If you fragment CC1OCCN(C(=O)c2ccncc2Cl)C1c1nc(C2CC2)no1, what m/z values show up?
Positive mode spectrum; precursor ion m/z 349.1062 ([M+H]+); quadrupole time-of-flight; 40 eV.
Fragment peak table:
|ProductMz|Intensity [%]|Ion|
|:---|:---|:---|
|84.985|2||
|111.996|13|C5H3ClN+|
|114.011|8|C5H5ClN+|
|139.991|100|C6H3ClNO+|
|155.001|3|C6H4ClN2O+|
|203.083|2||
|239.059|6|C11H12ClN2O2+|
CCS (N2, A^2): 176.6
